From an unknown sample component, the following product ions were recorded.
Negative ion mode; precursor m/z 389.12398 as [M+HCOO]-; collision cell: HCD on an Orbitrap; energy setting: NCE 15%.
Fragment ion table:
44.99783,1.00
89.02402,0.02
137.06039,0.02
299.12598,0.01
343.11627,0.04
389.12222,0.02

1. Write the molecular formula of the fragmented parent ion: C20H21O8-
2. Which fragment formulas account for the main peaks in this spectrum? 44.99783 CHO2-
3. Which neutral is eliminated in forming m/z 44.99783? C19H20O6
4. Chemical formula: C19H20O6
5. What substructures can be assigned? lactone; alcohol; furan
6. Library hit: Teucrin A
7. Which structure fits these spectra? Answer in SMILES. CC1C(O)C2OC(=O)C3=C2C(CCC3)C12CC(c1ccoc1)OC2=O
8. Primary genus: Teucrium
